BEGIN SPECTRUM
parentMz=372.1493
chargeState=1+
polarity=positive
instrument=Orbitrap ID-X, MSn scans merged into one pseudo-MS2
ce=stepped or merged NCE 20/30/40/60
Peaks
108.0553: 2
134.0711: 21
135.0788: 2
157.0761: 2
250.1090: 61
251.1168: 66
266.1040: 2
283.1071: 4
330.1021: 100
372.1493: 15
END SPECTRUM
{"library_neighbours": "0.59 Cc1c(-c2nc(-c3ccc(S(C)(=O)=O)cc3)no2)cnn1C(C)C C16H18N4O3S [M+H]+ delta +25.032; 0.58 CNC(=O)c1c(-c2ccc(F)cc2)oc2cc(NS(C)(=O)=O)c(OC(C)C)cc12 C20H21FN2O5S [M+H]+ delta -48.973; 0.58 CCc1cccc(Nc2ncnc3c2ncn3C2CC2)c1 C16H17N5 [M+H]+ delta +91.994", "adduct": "[M+H]+", "candidate_formulas": "C18H21N5O2S (+1.2 ppm), C13H24F3N5S2 (-1.3 ppm), C9H21F4N5O6 (-2.1 ppm), C10H25N7O4S2 (+2.9 ppm), C15H20ClF2N7 (-4.5 ppm); 35 CHNOPSFCl formulas within 5 ppm", "formula": "C18H21N5O2S", "rdbe": "11", "class": "Benzenesulfonyl compounds", "smiles": "Cc1ncc(-c2ccnc(Nc3ccc(S(C)(=O)=O)cc3)n2)n1C(C)C"}
